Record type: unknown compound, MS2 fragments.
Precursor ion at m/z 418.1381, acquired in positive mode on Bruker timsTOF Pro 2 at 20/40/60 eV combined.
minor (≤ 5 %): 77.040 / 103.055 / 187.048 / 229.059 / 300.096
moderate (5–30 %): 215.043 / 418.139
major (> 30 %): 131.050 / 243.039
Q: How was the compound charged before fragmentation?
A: [M+H]+
Q: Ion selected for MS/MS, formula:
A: C21H19F3N3O3+
Q: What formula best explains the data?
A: C21H18F3N3O3
Q: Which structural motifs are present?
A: amide; benzene ring; furan; imidazole; trifluoromethyl
Q: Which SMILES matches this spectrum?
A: CCN(Cc1cc2ccccc2o1)C(=O)c1ccc2[nH]c(=O)n(CC(F)(F)F)c2c1
